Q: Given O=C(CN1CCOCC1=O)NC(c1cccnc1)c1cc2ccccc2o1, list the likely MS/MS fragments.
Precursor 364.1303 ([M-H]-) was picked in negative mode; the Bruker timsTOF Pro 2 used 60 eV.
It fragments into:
mz,intensity,formula
100.0400,54,C4H6NO2-
117.0347,100,C8H5O-
119.0496,45,C8H7O-
223.0861,10,C14H11N2O-
Collision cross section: 191.7
